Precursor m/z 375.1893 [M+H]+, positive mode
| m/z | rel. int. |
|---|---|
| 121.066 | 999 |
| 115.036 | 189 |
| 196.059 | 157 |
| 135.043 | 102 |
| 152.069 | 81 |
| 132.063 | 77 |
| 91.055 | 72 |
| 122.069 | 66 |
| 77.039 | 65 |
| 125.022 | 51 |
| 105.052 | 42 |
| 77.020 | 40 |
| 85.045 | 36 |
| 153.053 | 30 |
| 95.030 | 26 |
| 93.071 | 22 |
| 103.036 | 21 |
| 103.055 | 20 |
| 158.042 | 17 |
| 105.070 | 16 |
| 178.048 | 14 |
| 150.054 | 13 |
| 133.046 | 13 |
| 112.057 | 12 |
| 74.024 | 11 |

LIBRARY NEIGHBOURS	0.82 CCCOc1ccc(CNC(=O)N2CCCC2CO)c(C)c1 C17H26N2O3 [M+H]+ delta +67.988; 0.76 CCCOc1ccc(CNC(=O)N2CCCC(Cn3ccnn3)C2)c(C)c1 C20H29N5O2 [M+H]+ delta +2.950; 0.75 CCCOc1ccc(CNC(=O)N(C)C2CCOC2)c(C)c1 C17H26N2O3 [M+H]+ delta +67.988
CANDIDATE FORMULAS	C13H31N2O8P (+0.6 ppm), C18H25F3N2O3 (+0.8 ppm), C13H26ClF3N6O (+3.1 ppm), C13H32ClN4O4P (-7.9 ppm); 74 CHNOPSFCl formulas within 10 ppm
FORMULA	C18H25F3N2O3
SMILES	C1CC(O)(C(F)(F)F)CCN1C(=O)NCc1ccc(OCCC)cc1C
INSTRUMENT	Bruker timsTOF Pro 2
COLLISION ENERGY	60 eV
CCS	192.5
